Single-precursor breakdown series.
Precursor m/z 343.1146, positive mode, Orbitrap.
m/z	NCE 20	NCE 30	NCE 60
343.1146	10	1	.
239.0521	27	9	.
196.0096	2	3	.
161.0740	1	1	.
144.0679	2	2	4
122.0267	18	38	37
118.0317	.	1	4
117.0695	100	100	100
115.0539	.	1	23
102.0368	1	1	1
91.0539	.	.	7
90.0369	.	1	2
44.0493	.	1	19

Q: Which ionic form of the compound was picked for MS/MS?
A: [M+H]+
Q: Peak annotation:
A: 239.0521 C7H15N2O3S2+, 122.0267 C3H8NO2S+, 117.0695 C9H9+, 115.0539 C9H7+, 44.0493 C2H6N+
Q: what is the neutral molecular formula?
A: C15H22N2O3S2
Q: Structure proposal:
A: O=S(C)(=O)N(C)CC(=O)N1CCSC(c2ccccc2)CC1
